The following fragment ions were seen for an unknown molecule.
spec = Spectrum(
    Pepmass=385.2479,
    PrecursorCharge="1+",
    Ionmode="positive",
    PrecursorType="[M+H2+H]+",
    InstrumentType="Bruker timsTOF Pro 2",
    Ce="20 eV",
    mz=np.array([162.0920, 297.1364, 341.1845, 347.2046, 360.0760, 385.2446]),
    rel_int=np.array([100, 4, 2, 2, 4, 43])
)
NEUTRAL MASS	382.2256
PRECURSOR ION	C23H33N2O3+
FRAGMENTS	162.0920 C10H12NO+
FORMULA	C23H30N2O3
RDBE	10
GROUPS	amide; tertiary amine; benzene ring
SMILES	CCOc1cc2c(cc1OCC)CN(C(=O)c1ccccc1CN(C)C)CC2
NAME	{[2-(6,7-diethoxy-1,2,3,4-tetrahydroisoquinoline-2-carbonyl)phenyl]methyl}dimethylamine
